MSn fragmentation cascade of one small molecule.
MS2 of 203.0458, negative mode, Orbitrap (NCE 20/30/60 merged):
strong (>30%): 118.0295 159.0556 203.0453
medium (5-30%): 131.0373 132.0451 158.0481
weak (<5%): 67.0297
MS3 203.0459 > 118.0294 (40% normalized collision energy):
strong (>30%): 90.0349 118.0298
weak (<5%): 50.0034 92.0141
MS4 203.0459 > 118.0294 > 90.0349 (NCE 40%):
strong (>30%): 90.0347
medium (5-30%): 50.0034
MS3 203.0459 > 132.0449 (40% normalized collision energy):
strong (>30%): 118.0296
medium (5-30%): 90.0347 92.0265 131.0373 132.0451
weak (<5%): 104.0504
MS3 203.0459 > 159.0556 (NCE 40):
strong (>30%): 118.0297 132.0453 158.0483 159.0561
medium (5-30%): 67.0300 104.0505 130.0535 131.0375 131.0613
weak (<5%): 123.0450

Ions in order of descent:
C10H7N2O3- -(CO2)-> C9H7N2O-
ADDUCT	[M-H]-
FORMULA	C10H8N2O3
SMILES	O=C(O)c1cc(-n2ccnc2)ccc1O
